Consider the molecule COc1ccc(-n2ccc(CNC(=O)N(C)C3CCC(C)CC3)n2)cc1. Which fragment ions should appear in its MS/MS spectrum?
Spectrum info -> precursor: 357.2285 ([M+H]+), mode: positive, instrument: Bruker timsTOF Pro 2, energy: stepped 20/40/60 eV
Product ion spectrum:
strong (>30%): 187.087 [C11H11N2O+] 230.093 [C12H12N3O2+]
medium (5-30%): 97.102 [C7H13+] 128.144 [C8H18N+] 156.069 [C10H8N2+] 172.064 [C10H8N2O+] 357.230 [C20H29N4O2+]
weak (<5%): 132.045 143.061 [C9H7N2+] 144.068 [C9H8N2+] 160.076 171.056 [C10H7N2O+]
